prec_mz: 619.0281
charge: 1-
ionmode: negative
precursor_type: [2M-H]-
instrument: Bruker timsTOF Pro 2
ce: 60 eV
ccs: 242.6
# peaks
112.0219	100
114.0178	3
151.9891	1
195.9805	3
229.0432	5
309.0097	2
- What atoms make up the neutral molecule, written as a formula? C13H11ClN2O3S
- Product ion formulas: 112.0219 C5H6NS-
- SMILES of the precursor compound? Cc1nc(CC(=O)Nc2cc(Cl)cc(C(=O)O)c2)cs1
- What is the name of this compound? 3-chloro-5-[2-(2-methyl-1,3-thiazol-4-yl)acetamido]benzoic acid
